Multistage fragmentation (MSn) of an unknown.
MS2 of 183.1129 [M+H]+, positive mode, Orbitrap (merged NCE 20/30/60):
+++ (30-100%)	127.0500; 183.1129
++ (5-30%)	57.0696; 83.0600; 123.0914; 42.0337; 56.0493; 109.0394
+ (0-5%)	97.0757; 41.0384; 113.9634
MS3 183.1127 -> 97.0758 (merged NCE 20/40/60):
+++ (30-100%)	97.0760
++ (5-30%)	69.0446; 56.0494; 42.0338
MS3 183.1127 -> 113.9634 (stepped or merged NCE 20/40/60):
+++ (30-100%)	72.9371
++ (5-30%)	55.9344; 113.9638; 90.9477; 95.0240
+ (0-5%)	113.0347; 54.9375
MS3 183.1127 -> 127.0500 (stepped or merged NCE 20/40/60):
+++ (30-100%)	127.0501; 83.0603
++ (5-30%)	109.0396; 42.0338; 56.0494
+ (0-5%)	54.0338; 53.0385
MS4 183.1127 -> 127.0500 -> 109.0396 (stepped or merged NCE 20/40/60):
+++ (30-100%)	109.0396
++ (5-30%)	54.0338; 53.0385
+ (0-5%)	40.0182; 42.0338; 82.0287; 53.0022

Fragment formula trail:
C9H15N2O2+ -(C4H6O2)-> C5H9N2+
C9H15N2O2+ -(C4H8)-> C5H7N2O2+ -(H2O)-> C5H5N2O+
- Candidate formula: C9H14N2O2
- Structure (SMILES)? OC(=O)c1cnn(C(C)CC)c1C
